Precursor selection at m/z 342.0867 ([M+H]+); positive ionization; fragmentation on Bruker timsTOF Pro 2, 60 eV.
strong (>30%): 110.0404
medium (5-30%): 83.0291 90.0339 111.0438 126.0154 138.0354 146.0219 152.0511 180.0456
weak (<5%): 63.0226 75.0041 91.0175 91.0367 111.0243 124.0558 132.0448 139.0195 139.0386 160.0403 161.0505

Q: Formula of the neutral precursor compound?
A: C15H11F4N3O2
Q: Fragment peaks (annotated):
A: 138.0354 C7H5FNO+; 110.0404 C6H5FN+; 90.0339 C6H4N+
Q: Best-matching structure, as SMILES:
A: CC(=O)Nc1cc(C(=O)Nc2cccc(C(F)(F)F)n2)ccc1F
